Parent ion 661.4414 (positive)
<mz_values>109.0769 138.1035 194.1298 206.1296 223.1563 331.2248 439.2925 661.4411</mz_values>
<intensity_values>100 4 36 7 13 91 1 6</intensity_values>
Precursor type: [2M+H]+
MolecularFormula: C17H26N6O
Composition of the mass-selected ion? C34H53N12O2+
Unsaturation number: 8
What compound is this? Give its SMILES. c1(C)[nH]nc(C)c1CNCC1CCC(=O)N(C)C1c1cnn(C)c1
Which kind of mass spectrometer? Bruker timsTOF Pro 2
Which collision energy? 20/40/60 eV combined
CCS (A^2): 261.5
